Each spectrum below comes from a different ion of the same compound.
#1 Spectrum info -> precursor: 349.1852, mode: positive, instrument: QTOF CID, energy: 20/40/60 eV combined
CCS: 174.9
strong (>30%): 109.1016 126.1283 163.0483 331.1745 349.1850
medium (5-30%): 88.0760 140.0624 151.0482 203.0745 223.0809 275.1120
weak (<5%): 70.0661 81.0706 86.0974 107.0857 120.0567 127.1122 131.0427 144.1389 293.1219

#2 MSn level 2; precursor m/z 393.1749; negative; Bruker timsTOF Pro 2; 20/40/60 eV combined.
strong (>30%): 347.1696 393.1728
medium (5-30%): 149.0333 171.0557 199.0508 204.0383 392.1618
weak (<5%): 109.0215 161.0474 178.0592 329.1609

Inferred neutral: 348.1779 from 349.1852 as [M+H]+; 348.1767 from 393.1749 as [M+HCOO]-
- What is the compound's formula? C15H23F3N4O2
- Fragmentation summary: from the [M+H]+ precursor, 331.1745 C15H22F3N4O+; 223.0809 C7H10F3N4O+; 163.0483 C6H6F3N2+; 126.1283 C8H16N+; 109.1016 C8H13+
- Inferred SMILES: Cn1cc(CNC(=O)NC2CC(C)(C)OC2(C)C)c(C(F)(F)F)n1
